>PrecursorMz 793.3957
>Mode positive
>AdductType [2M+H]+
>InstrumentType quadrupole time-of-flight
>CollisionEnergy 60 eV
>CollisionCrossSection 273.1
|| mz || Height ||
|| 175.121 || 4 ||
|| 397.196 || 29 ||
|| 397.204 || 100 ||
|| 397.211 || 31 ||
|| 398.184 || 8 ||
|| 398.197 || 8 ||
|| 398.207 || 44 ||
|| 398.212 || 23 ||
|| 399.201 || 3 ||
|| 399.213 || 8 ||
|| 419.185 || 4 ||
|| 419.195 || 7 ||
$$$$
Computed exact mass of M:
396.1962
Which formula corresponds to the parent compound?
C22H25FN4O2
Which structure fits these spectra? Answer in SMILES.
O=C(NCc1ccnc(N2CCCCC2)c1)c1cc(N2CCCC2=O)ccc1F
